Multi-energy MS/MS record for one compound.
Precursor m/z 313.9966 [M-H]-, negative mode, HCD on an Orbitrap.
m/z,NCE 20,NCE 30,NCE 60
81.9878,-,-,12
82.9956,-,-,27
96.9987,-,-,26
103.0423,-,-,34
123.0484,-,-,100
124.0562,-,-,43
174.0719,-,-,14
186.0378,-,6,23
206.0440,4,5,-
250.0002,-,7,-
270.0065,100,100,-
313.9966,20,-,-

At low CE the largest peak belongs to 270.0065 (C11H9FNO2S2-); by high CE, 123.0484 (C7H6FN-) is largest.
fragments	270.0065 C11H9FNO2S2-, 124.0562 C7H7FN-, 123.0484 C7H6FN-, 103.0423 C7H5N-, 82.9956 C4H3S-, 81.9878 C4H2S-
formula	C12H10FNO4S2
smiles	Cc1ccc(F)c(NS(=O)(=O)c2ccsc2)c1C(=O)O
